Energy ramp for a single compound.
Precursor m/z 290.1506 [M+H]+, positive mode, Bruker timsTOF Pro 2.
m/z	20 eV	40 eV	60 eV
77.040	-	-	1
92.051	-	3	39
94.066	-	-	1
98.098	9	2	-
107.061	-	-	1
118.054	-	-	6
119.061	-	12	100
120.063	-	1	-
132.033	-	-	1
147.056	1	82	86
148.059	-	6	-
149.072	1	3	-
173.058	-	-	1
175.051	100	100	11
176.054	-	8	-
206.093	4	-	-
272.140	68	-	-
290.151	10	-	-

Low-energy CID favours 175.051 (C9H7N2O2+), whereas high-energy CID favours 119.061 (C7H7N2+).
Formula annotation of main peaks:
272.140 C15H18N3O2+, 175.051 C9H7N2O2+, 147.056 C8H7N2O+, 119.061 C7H7N2+, 92.051 C6H6N+
What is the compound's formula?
C15H19N3O3
Structure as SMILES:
c1cc2[nH]c(=O)n(C)c2cc1C(=O)N(C)CC1(CO)CC1
